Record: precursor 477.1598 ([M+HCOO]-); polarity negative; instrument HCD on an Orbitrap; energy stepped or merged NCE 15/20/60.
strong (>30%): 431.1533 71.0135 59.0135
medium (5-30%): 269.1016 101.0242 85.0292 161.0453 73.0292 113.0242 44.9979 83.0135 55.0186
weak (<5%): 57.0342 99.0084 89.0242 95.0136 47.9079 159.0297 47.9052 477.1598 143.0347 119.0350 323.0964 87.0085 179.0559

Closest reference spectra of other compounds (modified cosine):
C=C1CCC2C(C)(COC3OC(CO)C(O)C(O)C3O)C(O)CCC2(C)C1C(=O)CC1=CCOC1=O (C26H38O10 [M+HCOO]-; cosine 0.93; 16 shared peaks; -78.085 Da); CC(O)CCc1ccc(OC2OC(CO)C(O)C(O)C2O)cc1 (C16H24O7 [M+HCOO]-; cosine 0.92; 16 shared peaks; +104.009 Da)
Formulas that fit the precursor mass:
C21H22F2N4O4 (+1.6 ppm), C13H29FN6O5S2 (-2.1 ppm), C18H26ClF5N2O2 (+3.0 ppm), C13H26F2N6O6S (+3.1 ppm), C19H28O11 (-3.6 ppm); 98 CHNOPSFCl formulas within 5 ppm
Composition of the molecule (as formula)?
C19H28O11
Determine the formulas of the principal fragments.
431.1533 C19H27O11-, 269.1016 C13H17O6-, 101.0242 C4H5O3-, 71.0135 C3H3O2-, 59.0135 C2H3O2-
Name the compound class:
Organooxygen compounds / Carbohydrates and carbohydrate conjugates
Annotation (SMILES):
OCC1OC(OCC2OC(OCc3ccccc3)C(O)C(O)C2O)C(O)C(O)C1O
Name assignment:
Benzyl gentiobioside
Occurrence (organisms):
Prunus persica, Prunus cerasus
